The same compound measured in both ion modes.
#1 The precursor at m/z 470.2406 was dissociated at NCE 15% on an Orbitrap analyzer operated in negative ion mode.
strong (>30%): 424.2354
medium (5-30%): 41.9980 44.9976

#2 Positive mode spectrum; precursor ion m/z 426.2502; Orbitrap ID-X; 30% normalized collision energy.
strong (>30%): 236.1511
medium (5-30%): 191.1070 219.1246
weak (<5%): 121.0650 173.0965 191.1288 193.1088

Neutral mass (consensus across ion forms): 425.2424 from 470.2406 as [M+HCOO]-; 425.2429 from 426.2502 as [M+H]+
Empirical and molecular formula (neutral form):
C23H31N5O3
Note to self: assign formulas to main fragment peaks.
from the [M+HCOO]- precursor, 424.2354 C23H30N5O3-, 41.9980 CNO-
Structural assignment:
COc1ccccc1CC(C)CC(=O)N1CCN(c2nnc(C)c(C)c2C(N)=O)CC1
